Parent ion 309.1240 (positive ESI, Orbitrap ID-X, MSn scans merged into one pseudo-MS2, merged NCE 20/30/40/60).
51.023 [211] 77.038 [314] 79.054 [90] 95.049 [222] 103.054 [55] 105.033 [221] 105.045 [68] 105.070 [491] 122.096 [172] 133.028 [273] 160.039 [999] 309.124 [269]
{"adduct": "[M+H]+", "formula": "C18H16N2O3", "fragments": "160.039 C9H6NO2+, 133.028 C8H5O2+, 122.096 C8H12N+, 105.070 C8H9+, 105.033 C7H5O+, 103.054 C8H7+, 79.054 C6H7+, 77.038 C6H5+", "smiles": "O=C(CN1C(=O)c2ccccc2C1=O)NCCc1ccccc1"}
